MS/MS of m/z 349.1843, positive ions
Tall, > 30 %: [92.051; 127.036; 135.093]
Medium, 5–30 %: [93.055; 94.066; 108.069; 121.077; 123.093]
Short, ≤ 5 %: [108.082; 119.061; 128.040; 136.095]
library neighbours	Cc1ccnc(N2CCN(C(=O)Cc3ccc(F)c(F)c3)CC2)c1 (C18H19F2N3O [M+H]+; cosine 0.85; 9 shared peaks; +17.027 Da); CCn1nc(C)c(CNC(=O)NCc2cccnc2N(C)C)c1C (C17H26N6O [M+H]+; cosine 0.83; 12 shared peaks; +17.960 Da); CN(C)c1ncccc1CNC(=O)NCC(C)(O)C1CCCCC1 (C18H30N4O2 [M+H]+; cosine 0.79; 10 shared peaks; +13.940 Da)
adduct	[M+H]+
formula	C18H22F2N4O
precursor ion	C18H23F2N4O+
smiles	CCN(Cc1c(F)cccc1F)C(=O)NCc1cccnc1N(C)C
instrument	Bruker timsTOF Pro 2
collision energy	60 eV
ccs	179.9
